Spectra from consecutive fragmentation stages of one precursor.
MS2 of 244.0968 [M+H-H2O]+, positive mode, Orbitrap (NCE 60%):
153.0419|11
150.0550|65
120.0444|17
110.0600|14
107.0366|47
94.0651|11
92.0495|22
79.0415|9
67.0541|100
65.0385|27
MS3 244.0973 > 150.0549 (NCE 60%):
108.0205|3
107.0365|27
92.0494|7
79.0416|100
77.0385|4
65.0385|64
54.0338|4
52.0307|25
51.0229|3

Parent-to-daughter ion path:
C14H14NO3+ -(C6H6O)-> C8H8NO2+
Question: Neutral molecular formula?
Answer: C14H15NO4
Question: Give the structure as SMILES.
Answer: COc1cc(NC(=O)C2CC=CC2)ccc1C(=O)O
Question: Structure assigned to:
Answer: 4-(cyclopent-3-ene-1-amido)-2-methoxybenzoic acid
